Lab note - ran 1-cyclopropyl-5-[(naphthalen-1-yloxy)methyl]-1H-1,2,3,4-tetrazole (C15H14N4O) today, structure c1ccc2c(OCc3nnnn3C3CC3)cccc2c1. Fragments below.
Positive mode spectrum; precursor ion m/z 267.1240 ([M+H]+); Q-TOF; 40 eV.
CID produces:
* mass=129.070, height=1.00
* mass=144.058, height=0.98
* mass=157.066, height=0.91
* mass=127.055, height=0.50
* mass=128.062, height=0.41
* mass=116.062, height=0.35
* mass=115.055, height=0.21
* mass=141.070, height=0.05
* mass=183.069, height=0.04
* mass=181.066, height=0.03
* mass=153.070, height=0.02
* mass=168.058, height=0.02
* mass=156.058, height=0.02
